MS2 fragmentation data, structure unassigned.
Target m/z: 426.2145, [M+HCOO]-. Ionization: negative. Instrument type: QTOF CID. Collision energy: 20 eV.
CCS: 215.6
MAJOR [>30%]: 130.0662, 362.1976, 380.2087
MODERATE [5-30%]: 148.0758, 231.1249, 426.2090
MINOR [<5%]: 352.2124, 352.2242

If [M+HCOO]- is correct, the neutral compound is 426.2145 - 44.9982 = 381.2163 Da.
Taking C21H27N5O2 from the 35 candidates at 10 ppm (-0.5 ppm error, RDBE 11).
Which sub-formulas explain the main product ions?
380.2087 C21H26N5O2-, loss of formic acid from the adduct (CH2O2)
362.1976 C21H24N5O-, loss of CH4O3
231.1249 C12H15N4O-, loss of C10H13NO3
148.0758 C9H10NO-, loss of C13H18N4O3
130.0662 C9H8N-, loss of C13H20N4O4
Spectrum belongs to 3-(2-hydroxy-2,3-dihydro-1H-inden-1-yl)-1-{[6-(4-methylpiperazin-1-yl)pyridin-3-yl]methyl}urea (C21H27N5O2); structure given as CN1CCN(c2ccc(CNC(=O)NC3c4ccccc4CC3O)cn2)CC1.
